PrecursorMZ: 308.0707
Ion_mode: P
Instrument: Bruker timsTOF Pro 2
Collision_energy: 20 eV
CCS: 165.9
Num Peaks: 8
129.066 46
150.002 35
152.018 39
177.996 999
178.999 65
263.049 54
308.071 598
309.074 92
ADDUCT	[M+H]+
NEUTRAL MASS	307.0627
FORMULA	C13H13N3O4S
FRAGMENTS	263.049 C12H11N2O3S+; 177.996 C8H4NO2S+; 152.018 C7H6NOS+; 150.002 C7H4NOS+; 129.066 C5H9N2O2+
GROUPS	amide, morpholine, furan, thiazole
SMILES	NC(=O)C1CN(C(=O)c2cnc(-c3ccco3)s2)CCO1
